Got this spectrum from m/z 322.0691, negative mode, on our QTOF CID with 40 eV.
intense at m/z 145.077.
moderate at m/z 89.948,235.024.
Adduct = [M-H]-
Neutral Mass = 323.0762
Candidate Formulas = C14H17N3O2S2 (+0.5 ppm), C16H12F3NO3 (-1.7 ppm), C16H18ClNO2S (+5.3 ppm), C13H16ClF2NO4 (+8.6 ppm), C10H13N9S2 (+8.8 ppm); 74 CHNOPSFCl formulas within 10 ppm
Formula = C14H17N3O2S2
Name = ethyl 2-({5-[(2,3-dimethylphenyl)amino]-1,3,4-thiadiazol-2-yl}sulfanyl)acetate
Smiles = CCOC(=O)CSc1nnc(Nc2cccc(C)c2C)s1
